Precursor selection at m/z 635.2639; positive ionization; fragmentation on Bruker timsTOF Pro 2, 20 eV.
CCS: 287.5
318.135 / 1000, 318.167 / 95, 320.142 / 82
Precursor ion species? [2M+H]+. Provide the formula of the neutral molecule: C18H15N5O.
